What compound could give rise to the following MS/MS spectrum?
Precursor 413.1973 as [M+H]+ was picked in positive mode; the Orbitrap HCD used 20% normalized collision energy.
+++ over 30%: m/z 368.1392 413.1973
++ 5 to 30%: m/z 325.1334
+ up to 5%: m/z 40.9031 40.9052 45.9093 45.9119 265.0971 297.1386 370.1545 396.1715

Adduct [M+H]+ -> M = 413.1973 - 1.0073 = 412.1900 Da
Within 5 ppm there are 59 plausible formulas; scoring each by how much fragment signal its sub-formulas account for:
C16H26FN8O2P 0.0 ppm, 93%
C25H24N4O2 +0.2 ppm, 94%
C15H22F2N10O2 +1.2 ppm, 93%
Final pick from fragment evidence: C25H24N4O2, at +0.2 ppm, RDBE 16.
Breaking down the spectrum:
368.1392 C23H18N3O2+, loss of dimethylamine or ethylamine (C2H7N)
325.1334 C22H17N2O+, loss of C3H8N2O
Here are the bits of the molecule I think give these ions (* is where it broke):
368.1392 *Cc1cccc(N=C(c2ccccc2)c2c(O)[nH]c3cc(C(N)=O)ccc23)c1
325.1334 *Cc1cccc(N=C(c2ccccc2)c2c(O)[nH]c3cc(*)ccc23)c1
Output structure CN(C)Cc1cccc(N=C(c2ccccc2)c2c(O)[nH]c3cc(C(N)=O)ccc23)c1, formula C25H24N4O2.
